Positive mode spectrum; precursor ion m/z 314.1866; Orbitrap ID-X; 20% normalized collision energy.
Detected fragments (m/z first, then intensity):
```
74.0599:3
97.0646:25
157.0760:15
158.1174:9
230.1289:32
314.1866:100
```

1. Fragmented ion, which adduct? [M+H]+
2. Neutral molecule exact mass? 313.1790
3. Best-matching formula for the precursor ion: C18H24N3O2+
4. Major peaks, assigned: 230.1289 C13H16N3O+; 158.1174 C8H16NO2+; 157.0760 C10H9N2+; 97.0646 C6H9O+
5. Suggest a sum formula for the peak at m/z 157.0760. C10H9N2+
6. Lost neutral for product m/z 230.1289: C5H8O
7. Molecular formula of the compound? C18H23N3O2
8. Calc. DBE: 9
9. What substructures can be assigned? tertiary amine; benzene ring; morpholine; pyrazole
10. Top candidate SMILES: c1ccc(-c2cc(CN3CCOC4(CCCOC4)C3)[nH]n2)cc1
